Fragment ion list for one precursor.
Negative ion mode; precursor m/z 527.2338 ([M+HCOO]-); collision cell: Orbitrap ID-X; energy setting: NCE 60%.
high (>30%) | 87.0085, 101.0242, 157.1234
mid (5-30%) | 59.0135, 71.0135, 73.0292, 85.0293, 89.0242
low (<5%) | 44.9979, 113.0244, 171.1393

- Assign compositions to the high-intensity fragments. 157.1234 C9H17O2-, 101.0242 C4H5O3-, 87.0085 C3H3O3-
- what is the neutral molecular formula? C21H38O12
- Ring/double-bond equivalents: 3
- Class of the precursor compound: Lipids and lipid-like molecules / Saccharolipids
- What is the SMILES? CC(C)CCCCCC(=O)OCC1OC(OC2OC(CO)C(O)C(O)C2O)C(O)C(O)C1O
